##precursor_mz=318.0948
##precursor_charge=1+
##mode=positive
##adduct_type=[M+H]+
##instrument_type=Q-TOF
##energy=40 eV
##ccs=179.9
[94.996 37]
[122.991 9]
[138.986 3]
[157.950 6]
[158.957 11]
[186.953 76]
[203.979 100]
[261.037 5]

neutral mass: 317.0868
formula: C12H19N3O3S2
fragments: 203.979 C6H6NO3S2+; 186.953 C6H3O3S2+; 94.996 C5H3S+
smiles: N1C(C)CN(C(=O)c2cc(S(N)(=O)=O)c(C)s2)CC1C
